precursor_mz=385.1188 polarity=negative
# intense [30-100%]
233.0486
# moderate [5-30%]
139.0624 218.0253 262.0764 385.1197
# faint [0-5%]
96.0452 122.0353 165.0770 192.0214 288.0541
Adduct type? [M-H]-. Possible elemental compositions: C18H19ClN6O2 (+0.7 ppm), C16H24ClN4O3P (-3.6 ppm), C16H15F5N6 (-4.6 ppm); 141 CHNOPSFCl formulas within 10 ppm. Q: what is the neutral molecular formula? C18H19ClN6O2. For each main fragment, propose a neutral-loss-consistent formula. 262.0764 C13H13ClN3O-; 233.0486 C12H10ClN2O-; 165.0770 C7H9N4O-; 139.0624 C5H7N4O-; 96.0452 C5H6NO-. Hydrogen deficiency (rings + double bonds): 12. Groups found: urea; benzene ring; piperidine; pyrazole; aryl chloride. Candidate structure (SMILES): Cn1cc(NC(=O)N2CCCC(c3nc(-c4ccc(Cl)cc4)no3)C2)cn1. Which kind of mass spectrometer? Bruker timsTOF Pro 2. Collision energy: 20 eV. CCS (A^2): 201.4.
